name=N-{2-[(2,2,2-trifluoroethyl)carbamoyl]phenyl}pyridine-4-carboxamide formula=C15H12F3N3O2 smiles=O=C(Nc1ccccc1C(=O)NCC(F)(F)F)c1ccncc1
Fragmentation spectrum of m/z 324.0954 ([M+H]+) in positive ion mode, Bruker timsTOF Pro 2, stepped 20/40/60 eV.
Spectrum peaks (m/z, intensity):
{"mz_array": [225.0665,324.0959,197.0716,146.0246,79.0419,90.0346,106.0294,179.0610], "intensity_array": [100,37,15,11,8,6,3,3], "assignment": ["C13H9N2O2+","C15H13F3N3O2+","","C8H4NO2+","C5H5N+","C3H5FNO+","","C9H8FN2O+"]}
Collision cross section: 176.5
